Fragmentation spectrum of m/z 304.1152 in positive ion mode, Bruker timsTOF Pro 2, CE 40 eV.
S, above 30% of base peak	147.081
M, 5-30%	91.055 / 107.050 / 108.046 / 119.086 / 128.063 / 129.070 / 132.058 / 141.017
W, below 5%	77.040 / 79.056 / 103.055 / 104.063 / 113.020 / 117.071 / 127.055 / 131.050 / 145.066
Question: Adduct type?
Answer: [M+H]+
Question: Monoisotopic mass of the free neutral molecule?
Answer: 303.1071
Question: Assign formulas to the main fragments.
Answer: 141.017 C7H3F2O+; 129.070 C10H9+
Question: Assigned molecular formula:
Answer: C17H15F2NO2
Question: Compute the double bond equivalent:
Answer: 10
Question: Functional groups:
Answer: amide; benzene ring; aryl fluoride
Question: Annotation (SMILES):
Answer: O=C(NCCc1ccc2c(c1)CCO2)c1cccc(F)c1F
